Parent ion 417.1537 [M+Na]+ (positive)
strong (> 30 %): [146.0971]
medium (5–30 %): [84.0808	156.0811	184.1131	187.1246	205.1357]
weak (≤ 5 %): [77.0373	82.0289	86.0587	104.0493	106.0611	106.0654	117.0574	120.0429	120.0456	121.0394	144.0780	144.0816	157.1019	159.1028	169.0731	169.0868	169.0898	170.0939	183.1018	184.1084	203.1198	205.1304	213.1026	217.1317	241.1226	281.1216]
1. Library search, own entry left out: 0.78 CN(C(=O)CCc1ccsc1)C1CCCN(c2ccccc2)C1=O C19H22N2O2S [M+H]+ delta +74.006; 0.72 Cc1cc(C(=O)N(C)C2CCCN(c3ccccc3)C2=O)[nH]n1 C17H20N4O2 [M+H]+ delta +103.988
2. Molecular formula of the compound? C21H22N4O4
3. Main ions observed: 187.1246 C12H15N2+, 146.0971 C10H12N+, 84.0808 C5H10N+
4. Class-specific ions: 84.0808 = tetrahydropyridinium (piperidine type)
5. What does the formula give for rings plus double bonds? 13
6. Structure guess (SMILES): CN(C(=O)CCc1nc(-c2ccco2)no1)C1CCCN(c2ccccc2)C1=O
7. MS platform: Bruker timsTOF Pro 2
8. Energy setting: 60 eV
9. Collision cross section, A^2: 189.6
